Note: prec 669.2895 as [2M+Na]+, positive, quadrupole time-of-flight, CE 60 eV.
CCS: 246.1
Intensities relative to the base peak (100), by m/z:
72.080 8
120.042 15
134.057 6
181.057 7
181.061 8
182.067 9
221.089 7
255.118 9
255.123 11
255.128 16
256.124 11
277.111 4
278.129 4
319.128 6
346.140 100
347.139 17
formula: C16H17N7O
precursor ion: C32H34N14NaO2+
groups: amide, pyridine, pyrrolidine, pyrazole
smiles: O=C(c1cc(-n2cccn2)ccn1)N1CCCC1Cn1ccnn1
name: 4-(1H-pyrazol-1-yl)-2-[(2S)-2-[(1H-1,2,3-triazol-1-yl)methyl]pyrrolidine-1-carbonyl]pyridine
